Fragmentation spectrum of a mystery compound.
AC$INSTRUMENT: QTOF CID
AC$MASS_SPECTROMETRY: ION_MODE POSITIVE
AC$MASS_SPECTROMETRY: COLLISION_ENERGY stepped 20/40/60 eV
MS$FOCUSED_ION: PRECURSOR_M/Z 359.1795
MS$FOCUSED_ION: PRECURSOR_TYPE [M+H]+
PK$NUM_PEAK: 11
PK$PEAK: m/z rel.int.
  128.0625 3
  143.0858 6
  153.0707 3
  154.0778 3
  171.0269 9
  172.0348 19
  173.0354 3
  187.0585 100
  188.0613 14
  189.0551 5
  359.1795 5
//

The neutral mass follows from [M+H]+ as 359.1795 - 1.0073 = 358.1722 Da.
Mass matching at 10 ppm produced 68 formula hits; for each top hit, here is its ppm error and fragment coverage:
C11H28FN6O2PS +1.7 ppm, 90%
C14H25F3N2O5 +1.9 ppm, 86%
C20H26N2O2S +2.0 ppm, 97%
C12H22N8O5 +2.5 ppm, 83%
C10H24F2N8O2S +3.1 ppm, 85%
Fragment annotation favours C20H26N2O2S, with a +2.0 ppm error and RDBE of 9.
Fragment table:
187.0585 C12H11S+, loss of C8H16N2O2
172.0348 C11H8S+, loss of C9H19N2O2
171.0269 C11H7S+, loss of C9H20N2O2
Substructures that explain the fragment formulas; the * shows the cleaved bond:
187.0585 *C(c1ccc(C)cc1)c1cccs1
172.0348 *c1ccc(C(*)c2cccs2)cc1
171.0269 *c1ccc(C(*)c2cccs2)cc1
Verdict: 2-(3,3-dimethylmorpholin-4-yl)-N-[(4-methylphenyl)(thiophen-2-yl)methyl]acetamide, formula C20H26N2O2S, SMILES Cc1ccc(C(NC(=O)CN2CCOCC2(C)C)c2cccs2)cc1.
